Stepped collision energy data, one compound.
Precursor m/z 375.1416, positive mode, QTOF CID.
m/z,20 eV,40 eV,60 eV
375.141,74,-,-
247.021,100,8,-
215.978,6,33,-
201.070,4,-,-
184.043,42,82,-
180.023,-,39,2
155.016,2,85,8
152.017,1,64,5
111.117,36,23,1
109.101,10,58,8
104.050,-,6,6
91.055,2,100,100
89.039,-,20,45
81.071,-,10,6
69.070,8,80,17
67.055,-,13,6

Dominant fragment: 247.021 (C8H11N2O3S2+) at low energy, 91.055 (C7H7+) at high energy.
Ionization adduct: [M+H]+
Assigned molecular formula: C16H26N2O4S2
Any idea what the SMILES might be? CNS(=O)(=O)c1cccc(CNS(=O)(=O)CC2(C)CCCCC2)c1
